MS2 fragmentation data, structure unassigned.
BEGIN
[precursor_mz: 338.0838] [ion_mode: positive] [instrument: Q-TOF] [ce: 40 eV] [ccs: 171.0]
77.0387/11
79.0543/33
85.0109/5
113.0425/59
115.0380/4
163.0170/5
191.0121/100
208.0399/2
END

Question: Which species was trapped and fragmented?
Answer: [M+H]+
Question: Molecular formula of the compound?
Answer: C14H15F4NO2S
Question: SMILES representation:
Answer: O=C(NCC1(O)CCSCC1)c1cccc(C(F)(F)F)c1F
